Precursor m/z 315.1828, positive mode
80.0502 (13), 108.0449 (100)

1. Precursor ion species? [M+H]+
2. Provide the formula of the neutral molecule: C17H22N4O2
3. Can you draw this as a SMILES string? n1(C)ccc(C(=O)N2CCC(c3nc(C4CCC4)no3)CC2)c1
4. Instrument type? Bruker timsTOF Pro 2
5. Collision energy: 60 eV
6. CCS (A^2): 182.6
